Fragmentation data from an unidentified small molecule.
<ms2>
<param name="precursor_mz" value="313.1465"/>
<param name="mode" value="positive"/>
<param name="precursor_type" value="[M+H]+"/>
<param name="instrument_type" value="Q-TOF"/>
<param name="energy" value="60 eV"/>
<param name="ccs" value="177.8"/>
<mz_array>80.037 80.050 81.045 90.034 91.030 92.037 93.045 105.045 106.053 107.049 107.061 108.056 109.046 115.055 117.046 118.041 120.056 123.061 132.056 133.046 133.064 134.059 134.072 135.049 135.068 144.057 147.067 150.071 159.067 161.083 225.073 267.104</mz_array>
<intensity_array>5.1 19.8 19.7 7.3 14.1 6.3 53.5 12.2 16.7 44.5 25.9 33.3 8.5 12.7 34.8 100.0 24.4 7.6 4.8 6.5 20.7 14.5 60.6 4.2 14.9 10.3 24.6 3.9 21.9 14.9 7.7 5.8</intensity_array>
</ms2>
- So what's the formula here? C17H17FN4O
- Molecular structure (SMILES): Cc1cc(C2CN(c3ncnc4[nH]ccc34)CCO2)ccc1F
